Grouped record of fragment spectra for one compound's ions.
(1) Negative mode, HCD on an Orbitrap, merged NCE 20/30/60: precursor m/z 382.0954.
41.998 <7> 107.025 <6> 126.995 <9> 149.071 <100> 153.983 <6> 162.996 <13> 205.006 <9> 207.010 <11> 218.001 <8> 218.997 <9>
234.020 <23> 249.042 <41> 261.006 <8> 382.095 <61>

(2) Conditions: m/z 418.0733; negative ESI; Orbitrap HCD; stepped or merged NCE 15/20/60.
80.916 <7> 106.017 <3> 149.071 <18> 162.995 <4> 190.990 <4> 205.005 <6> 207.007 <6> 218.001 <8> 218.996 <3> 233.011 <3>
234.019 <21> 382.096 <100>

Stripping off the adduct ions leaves 383.1027 from 382.0954 as [M-H]-; 383.1039 from 418.0733 as [M+Cl]-.
formula	C20H18ClN3O3
fragments	from the [M+Cl]- precursor, 382.096 C20H17ClN3O3-, 233.011 C11H6ClN2O2-, 218.001 C11H5ClNO2-, 205.005 C11H6ClO2-, 190.990 C10H4ClO2-
smiles	COc1ccc(-c2ccc(C=NNC(=O)CNc3ccccc3)o2)cc1Cl
